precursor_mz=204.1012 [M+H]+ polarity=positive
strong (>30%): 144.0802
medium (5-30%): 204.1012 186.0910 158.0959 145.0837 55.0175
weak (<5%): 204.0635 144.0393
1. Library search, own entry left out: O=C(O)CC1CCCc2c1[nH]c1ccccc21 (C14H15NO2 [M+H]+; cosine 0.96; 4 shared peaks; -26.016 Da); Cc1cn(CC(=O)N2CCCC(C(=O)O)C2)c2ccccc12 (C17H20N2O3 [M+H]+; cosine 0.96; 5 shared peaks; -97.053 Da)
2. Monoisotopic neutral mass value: 203.0946
3. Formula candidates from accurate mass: C7H14ClN5 (+0.7 ppm), C7H13F4NO (+2.9 ppm), C12H13NO2 (-3.5 ppm), C5H10FN7O (+4.1 ppm)
4. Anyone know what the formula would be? C12H13NO2
5. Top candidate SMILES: Cc1cccc2c(CCC(=O)O)c[nH]c12
6. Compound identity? 3-(7-methyl-1h-indol-3-yl)propanoic acid
7. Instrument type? Orbitrap ID-X
8. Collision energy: NCE 20
